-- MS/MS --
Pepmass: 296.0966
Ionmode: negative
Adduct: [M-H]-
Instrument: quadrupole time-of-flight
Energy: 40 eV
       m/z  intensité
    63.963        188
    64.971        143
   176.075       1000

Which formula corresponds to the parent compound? C14H19NO4S
Give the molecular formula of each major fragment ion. 176.075 C7H14NO2S-, 64.971 HO2S-, 63.963 O2S-
Product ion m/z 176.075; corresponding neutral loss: C7H4O2
Proposed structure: c1cc(C(=O)O)cc(S(=O)(=O)N2CC(C)CC(C)C2)c1
Assigned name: 3-[(3,5-dimethylpiperidin-1-yl)sulfonyl]benzoic acid
